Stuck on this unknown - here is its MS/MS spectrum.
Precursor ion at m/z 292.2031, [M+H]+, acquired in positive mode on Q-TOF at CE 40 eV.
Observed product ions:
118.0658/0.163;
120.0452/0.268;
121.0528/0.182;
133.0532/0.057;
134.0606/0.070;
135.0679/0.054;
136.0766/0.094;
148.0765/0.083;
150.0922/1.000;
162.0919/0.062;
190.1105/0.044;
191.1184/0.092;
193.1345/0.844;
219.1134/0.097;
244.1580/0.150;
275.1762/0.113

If [M+H]+ is correct, the neutral compound is 292.2031 - 1.0073 = 291.1958 Da.
10 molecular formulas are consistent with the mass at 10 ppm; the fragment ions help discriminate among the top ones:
C13H26FN3O3 0.0 ppm, 8%
C14H30NO3P -1.7 ppm, 33%
C16H25N3O2 +3.9 ppm, 100%
C11H26ClN7 +6.9 ppm, 85%
C9H22FN9O +9.2 ppm, 50%
In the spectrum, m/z 244.1580 is attributed to C15H20N2O+ from C16H25N3O2, which C11H26ClN7 cannot reproduce.
Scoring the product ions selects C16H25N3O2 (mass error +3.9 ppm, RDBE 6).
Explained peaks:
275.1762 C16H23N2O2+, loss of ammonia (H3N)
244.1580 C15H20N2O+, loss of CH6NO
219.1134 C12H15N2O2+, loss of C4H11N
193.1345 C11H17N2O+, loss of C5H9NO
150.0922 C9H12NO+, loss of C7H14N2O
136.0766 C8H10NO+, loss of C8H16N2O
121.0528 C7H7NO+, loss of C9H19N2O
120.0452 C7H6NO+, loss of C9H20N2O
118.0658 C8H8N+, loss of C8H18N2O2
Taken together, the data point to C1CN(C(=O)C(C)(C)CN)CCN1c1ccccc1OC (C16H25N3O2).
